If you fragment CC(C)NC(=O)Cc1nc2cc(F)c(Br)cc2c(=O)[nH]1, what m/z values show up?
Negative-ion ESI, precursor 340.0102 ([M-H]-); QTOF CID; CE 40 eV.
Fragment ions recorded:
**Major (over 30%)** 254.9578
**Moderate (5 to 30%)** 78.9194	175.0312
